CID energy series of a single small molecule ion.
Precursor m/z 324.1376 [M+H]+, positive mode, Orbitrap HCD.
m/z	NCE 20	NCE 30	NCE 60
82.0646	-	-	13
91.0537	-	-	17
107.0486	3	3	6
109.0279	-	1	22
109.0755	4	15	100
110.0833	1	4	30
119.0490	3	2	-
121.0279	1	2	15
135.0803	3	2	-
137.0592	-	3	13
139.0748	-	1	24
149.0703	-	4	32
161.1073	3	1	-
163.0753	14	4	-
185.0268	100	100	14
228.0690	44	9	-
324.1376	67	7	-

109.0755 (C6H9N2+) becomes the base peak at high energy, while 185.0268 (C8H9O3S+) holds that role at low energy.
{"fragments": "228.0690 C10H14NO3S+, 185.0268 C8H9O3S+, 110.0833 C6H10N2+, 109.0755 C6H9N2+, 91.0537 C7H7+", "formula": "C15H21N3O3S", "smiles": "CCOc1ccc(S(=O)(=O)N(C)Cc2cnn(C)c2C)cc1"}
